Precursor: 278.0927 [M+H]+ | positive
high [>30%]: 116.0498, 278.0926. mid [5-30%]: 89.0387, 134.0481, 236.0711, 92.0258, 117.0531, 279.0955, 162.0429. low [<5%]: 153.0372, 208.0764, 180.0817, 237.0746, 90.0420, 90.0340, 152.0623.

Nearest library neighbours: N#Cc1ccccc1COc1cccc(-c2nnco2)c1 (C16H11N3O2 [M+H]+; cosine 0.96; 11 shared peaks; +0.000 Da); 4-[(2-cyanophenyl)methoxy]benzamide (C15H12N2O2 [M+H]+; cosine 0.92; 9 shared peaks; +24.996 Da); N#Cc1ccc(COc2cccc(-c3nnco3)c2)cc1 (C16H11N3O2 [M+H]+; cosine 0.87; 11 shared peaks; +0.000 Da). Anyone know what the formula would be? C16H11N3O2. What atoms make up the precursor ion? C16H12N3O2+. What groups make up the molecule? nitrile, benzene ring. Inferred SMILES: N#Cc1ccccc1COc1ccc(-c2nnco2)cc1. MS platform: Bruker timsTOF Pro 2. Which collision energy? 20/40/60 eV combined. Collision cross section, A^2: 167.2.
